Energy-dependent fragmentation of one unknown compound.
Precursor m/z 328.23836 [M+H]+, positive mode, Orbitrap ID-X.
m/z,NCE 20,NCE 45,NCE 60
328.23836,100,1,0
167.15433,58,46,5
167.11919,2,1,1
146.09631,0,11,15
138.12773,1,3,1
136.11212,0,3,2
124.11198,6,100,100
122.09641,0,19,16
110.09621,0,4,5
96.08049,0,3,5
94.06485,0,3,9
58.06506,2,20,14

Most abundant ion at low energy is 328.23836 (C20H30N3O+); at high energy it is 124.11198 (C8H14N+).
{"formula": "C20H29N3O", "smiles": "C1CC2(CCCN(C)C2)CN1CC(=O)Nc1ccc2c(c1)CCC2"}
